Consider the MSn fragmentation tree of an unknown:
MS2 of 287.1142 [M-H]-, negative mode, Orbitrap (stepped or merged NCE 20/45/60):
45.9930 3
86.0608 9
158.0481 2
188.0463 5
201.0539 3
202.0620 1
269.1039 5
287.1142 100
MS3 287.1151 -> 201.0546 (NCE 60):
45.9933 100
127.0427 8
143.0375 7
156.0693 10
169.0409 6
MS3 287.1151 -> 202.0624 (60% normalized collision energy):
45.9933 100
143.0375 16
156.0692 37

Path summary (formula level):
C14H15N4O3- -(C4H7NO)-> C10H8N3O2-
Which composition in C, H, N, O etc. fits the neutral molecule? C14H16N4O3
Annotated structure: CC(C)(CNc1ccnc2c([N+](=O)[O-])cccc12)C(N)=O
